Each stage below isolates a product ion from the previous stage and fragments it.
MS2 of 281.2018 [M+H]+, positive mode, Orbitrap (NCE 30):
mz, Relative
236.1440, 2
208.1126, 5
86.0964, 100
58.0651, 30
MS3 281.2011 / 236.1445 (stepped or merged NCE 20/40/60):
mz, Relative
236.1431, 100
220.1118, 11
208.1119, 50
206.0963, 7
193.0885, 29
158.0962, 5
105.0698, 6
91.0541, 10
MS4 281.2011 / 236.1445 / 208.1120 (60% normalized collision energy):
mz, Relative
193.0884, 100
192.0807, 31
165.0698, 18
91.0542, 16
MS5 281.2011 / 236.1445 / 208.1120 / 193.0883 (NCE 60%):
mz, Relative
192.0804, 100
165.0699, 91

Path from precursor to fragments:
C19H25N2+, minus C2H7N gives C17H18N+, minus C2H4 gives C15H14N+, minus CH3 gives C14H11N+
Which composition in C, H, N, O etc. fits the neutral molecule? C19H24N2
Translate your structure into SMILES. CN(C)CCCN1c2ccccc2CCc2ccccc21
What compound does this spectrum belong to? imipramine
